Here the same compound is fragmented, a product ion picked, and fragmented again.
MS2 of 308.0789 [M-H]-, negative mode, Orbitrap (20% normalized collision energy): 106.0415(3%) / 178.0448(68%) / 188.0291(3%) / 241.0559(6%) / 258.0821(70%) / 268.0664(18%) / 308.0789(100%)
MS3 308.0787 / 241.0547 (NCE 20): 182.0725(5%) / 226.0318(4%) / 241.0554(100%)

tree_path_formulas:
C13H12F2N5S-, minus CH3F2N gives C12H9N4S-
Q: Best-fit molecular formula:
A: C13H13F2N5S
Q: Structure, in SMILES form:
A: Cc1sc2ncnc(NCc3nccn3C(F)F)c2c1C
